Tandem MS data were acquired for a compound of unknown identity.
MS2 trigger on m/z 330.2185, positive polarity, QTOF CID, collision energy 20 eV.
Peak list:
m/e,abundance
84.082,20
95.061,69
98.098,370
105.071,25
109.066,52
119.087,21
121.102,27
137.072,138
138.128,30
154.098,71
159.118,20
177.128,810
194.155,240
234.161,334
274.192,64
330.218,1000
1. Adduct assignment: [M+H]+
2. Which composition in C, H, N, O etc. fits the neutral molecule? C19H27N3O2
3. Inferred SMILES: CCc1ccc(C2CCCCCN2C(=O)CCc2cnn(C)c2)o1
4. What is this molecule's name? 1-[2-(5-ethylfuran-2-yl)azepan-1-yl]-3-(1-methyl-1H-pyrazol-4-yl)propan-1-one
